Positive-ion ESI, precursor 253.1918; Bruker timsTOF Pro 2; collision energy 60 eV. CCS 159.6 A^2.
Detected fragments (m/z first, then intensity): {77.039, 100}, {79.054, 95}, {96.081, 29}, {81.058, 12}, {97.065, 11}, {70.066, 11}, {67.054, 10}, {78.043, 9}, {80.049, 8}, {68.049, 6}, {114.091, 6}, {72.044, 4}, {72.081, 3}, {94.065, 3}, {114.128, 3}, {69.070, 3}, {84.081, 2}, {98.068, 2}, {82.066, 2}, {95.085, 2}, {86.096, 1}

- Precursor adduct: [M+H]+
- Molecular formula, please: C14H24N2O2
- What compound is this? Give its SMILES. CCCC1(CNC(=O)NC2CC3CCC2O3)CC1
- What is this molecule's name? 1-{7-oxabicyclo[2.2.1]heptan-2-yl}-3-[(1-propylcyclopropyl)methyl]urea
